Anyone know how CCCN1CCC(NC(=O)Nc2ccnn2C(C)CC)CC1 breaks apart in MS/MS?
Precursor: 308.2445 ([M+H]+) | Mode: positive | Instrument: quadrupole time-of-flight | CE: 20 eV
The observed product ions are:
{peak 84.0556 / 2 (C3H6N3+); peak 110.0356 / 4 (C4H4N3O+); peak 126.1281 / 10 (C8H16N+); peak 140.1189 / 55 (C7H14N3+); peak 143.1547 / 13 (C8H19N2+); peak 166.0981 / 13 (C8H12N3O+); peak 169.1339 / 91 (C9H17N2O+); peak 308.2444 / 100 (C16H30N5O+)}
CCS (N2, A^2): 178.2
